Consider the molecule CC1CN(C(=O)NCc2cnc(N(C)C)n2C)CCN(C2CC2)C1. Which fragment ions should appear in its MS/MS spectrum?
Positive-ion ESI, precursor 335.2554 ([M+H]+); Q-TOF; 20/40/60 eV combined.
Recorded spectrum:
Peak,M/Z,Relative
1,181.109,100
2,138.103,69
3,335.256,14
4,124.087,12
5,126.103,12
6,166.086,12
7,155.155,8
8,96.069,7
Ion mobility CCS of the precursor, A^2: 184.4
